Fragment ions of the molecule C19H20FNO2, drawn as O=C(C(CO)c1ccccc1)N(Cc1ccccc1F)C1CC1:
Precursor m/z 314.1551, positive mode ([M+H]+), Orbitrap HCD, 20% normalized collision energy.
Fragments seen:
abundant, >30%: 109.0447 [C7H6F+] 166.1027 [C10H13FN+]
less abundant, 5-30%: 121.0647 [C8H9O+] 199.0919 296.1450 [C19H19FNO+] 314.1554 [C19H21FNO2+]
low abundance, <5%: 58.0650 [C3H8N+] 70.0650 [C4H8N+] 117.0698 [C9H9+] 145.0648 164.0872 [C10H11FN+] 268.1503 [C18H19FN+]
